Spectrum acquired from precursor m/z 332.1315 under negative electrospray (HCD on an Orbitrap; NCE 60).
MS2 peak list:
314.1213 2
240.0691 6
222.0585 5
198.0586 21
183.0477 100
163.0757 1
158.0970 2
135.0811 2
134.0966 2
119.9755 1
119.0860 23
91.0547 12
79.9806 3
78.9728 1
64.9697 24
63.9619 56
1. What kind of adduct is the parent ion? [M-H]-
2. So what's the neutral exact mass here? 333.1399
3. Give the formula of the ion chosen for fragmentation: C18H22NO3S-
4. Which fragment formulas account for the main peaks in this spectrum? 198.0586 C9H12NO2S-; 183.0477 C9H11O2S-; 119.0860 C9H11-; 64.9697 HO2S-; 63.9619 O2S-
5. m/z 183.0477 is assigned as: C9H11O2S-
6. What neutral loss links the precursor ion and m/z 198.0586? C9H10O
7. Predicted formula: C18H23NO3S
8. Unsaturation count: 8
9. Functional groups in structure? alcohol, sulfonamide, benzene ring
10. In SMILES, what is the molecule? Cc1cc(C)c(S(=O)(=O)NCC(O)Cc2ccccc2)cc1C
